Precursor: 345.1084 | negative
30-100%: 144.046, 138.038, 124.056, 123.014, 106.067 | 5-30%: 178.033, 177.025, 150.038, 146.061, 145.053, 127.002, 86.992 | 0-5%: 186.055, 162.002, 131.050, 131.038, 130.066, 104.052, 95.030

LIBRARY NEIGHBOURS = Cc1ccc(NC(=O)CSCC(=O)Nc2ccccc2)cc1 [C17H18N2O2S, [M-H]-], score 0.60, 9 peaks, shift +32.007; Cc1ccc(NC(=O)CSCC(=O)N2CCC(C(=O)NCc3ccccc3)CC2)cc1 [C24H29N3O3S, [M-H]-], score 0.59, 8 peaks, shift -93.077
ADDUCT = [M-H]-
FORMULA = C18H19FN2O2S
PRECURSOR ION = C18H18FN2O2S-
SMILES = Cc1ccc(NC(=O)CSCC(=O)N(C)c2ccccc2F)cc1
INSTRUMENT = Bruker timsTOF Pro 2
COLLISION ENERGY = 40 eV
CCS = 178.7
